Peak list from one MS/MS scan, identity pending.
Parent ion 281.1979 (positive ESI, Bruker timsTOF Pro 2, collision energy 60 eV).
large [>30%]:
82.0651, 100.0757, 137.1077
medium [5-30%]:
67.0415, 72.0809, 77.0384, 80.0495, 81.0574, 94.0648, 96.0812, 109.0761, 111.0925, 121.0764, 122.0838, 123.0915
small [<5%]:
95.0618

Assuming [M+H]+, subtracting the adduct gives 281.1979 - 1.0073 = 280.1906 Da for the neutral.
Mass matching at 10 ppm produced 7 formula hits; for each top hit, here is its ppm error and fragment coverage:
C11H25FN4O3 -1.6 ppm, 25%
C14H24N4O2 +2.5 ppm, 100%
C12H29N2O3P -3.4 ppm, 27%
C9H25ClN8 +5.5 ppm, 18%
C11H28N4O2S -9.5 ppm, 18%
Best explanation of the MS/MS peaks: C14H24N4O2 (+2.5 ppm, RDBE 5).
Annotated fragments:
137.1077 C8H13N2+, loss of C6H12N2O2
123.0915 C7H11N2+, loss of C7H14N2O2
122.0838 C7H10N2+, loss of C7H15N2O2
121.0764 C7H9N2+, loss of C7H16N2O2
100.0757 C5H10NO+, loss of C9H15N3O
82.0651 C5H8N+, loss of C9H17N3O2
81.0574 C5H7N+, loss of C9H18N3O2
80.0495 C5H6N+, loss of C9H19N3O2
72.0809 C4H10N+, loss of C10H15N3O2
Bond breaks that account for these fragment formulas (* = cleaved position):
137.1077 *CCc1c(C)nn(C)c1C
123.0915 *Cc1c(C)nn(C)c1C
122.0838 *Cc1c(C)nn(C)c1C
121.0764 *Cc1c(C)nn(C)c1C
It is (2R,3S)-2-methyl-N-[2-(1,3,5-trimethyl-1H-pyrazol-4-yl)ethyl]morpholine-3-carboxamide, C14H24N4O2; SMILES string Cc1nn(C)c(C)c1CCNC(=O)C1NCCOC1C.
